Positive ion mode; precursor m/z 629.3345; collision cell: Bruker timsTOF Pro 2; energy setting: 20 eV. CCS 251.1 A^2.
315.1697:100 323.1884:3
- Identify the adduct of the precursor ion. [2M+H]+
- What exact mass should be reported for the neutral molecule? 314.1630
- what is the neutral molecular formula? C18H22N2O3
- Sum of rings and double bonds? 9
